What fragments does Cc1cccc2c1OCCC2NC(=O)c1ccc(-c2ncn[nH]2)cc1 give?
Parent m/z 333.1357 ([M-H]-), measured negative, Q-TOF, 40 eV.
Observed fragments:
Big peaks: 262.099	305.105. Mid-size peaks: 132.046	134.061	143.049	144.056	277.104	333.137.
Ion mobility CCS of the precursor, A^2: 193.8
